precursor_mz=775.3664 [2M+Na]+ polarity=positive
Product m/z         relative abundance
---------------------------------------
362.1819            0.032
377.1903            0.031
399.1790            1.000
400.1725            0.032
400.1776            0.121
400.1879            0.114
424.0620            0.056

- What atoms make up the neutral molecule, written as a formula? C22H24N4O2
- Main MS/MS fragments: 399.1790 C22H24N4NaO2+
- Structural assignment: O=C(CCCc1ccccc1)N1CCN(C(=O)c2ccc3[nH]cnc3c2)CC1
- MS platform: Bruker timsTOF Pro 2
- Which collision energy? 20 eV
